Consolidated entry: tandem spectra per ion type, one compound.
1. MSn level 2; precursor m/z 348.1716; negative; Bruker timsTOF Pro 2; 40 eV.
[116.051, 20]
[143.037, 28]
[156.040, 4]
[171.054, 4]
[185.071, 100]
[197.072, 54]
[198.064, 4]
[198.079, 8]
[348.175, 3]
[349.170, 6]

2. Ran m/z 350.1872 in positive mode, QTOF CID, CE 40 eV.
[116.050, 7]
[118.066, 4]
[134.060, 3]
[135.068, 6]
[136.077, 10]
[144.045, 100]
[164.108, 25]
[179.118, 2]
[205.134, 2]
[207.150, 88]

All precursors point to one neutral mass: 349.1789 from 348.1716 as [M-H]-; 349.1799 from 350.1872 as [M+H]+.
{"formula": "C21H23N3O2", "fragments": "from the [M+H]+ precursor, 207.150 C12H19N2O+; 164.108 C10H14NO+; 144.045 C9H6NO+; 136.077 C8H10NO+; 116.050 C8H6N+", "smiles": "O(CC)c1ccccc1N1CCN(C(=O)c2c[nH]c3ccccc23)CC1", "name": "3-[4-(2-ethoxyphenyl)piperazine-1-carbonyl]-1H-indole"}
